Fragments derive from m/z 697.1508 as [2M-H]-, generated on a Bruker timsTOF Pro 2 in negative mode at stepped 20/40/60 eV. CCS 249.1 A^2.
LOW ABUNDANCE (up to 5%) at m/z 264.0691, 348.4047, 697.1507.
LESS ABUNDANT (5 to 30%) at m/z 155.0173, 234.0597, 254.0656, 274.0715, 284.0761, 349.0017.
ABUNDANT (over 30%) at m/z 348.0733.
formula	C14H17F2NO5S
fragments	274.0715 C12H14F2NO2S-, 254.0656 C12H13FNO2S-, 155.0173 C7H7O2S-
groups	carboxylic acid; alcohol; sulfonamide; benzene ring; piperidine
smiles	Cc1c(C(=O)O)cccc1S(=O)(=O)N1CCC(F)(F)C(CO)C1
name	3-{[4,4-difluoro-3-(hydroxymethyl)piperidin-1-yl]sulfonyl}-2-methylbenzoic acid
